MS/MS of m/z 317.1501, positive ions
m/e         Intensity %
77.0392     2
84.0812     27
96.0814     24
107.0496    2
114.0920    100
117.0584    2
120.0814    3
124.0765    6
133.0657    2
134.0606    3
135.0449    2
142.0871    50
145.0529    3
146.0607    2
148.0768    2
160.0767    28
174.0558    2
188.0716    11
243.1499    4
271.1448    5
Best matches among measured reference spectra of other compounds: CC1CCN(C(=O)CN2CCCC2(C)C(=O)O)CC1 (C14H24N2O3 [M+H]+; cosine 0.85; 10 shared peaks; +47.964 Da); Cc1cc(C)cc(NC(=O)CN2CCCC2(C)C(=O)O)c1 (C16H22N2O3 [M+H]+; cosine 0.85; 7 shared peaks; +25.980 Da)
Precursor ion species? [M+H]+
Formulas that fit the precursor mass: C17H26ClFS (+0.1 ppm), C17H20N2O4 (+1.6 ppm), C17H20F4O (-7.0 ppm), C13H26ClFO5 (-7.8 ppm), C15H19F3N2O2 (+9.4 ppm); 46 CHNOPSFCl formulas within 10 ppm
Empirical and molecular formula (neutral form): C17H20N2O4
Ion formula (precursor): C17H21N2O4+
Assigned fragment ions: 160.0767 C10H10NO+, 142.0871 C7H12NO2+, 114.0920 C6H12NO+, 96.0814 C6H10N+, 84.0812 C5H10N+
The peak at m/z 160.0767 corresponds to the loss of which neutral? C7H11NO3
Structure, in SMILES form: COc1ccc(-c2cc(CN3CCCC3(C)C(=O)O)on2)cc1
Instrument: Bruker timsTOF Pro 2
Which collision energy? 40 eV
CCS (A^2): 181.5
